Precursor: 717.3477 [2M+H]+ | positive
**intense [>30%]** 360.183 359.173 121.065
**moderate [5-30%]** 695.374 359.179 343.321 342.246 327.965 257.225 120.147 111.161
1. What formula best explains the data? C20H23FN2O3
2. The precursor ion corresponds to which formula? C40H47F2N4O6+
3. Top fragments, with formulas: 121.065 C8H9O+
4. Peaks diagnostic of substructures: 121.065 = methoxybenzyl
5. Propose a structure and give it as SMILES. COc1ccc(CN2CCN(C(=O)c3ccc(OC)cc3F)CC2)cc1
6. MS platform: Bruker timsTOF Pro 2
7. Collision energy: stepped 20/40/60 eV
8. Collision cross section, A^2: 270.2
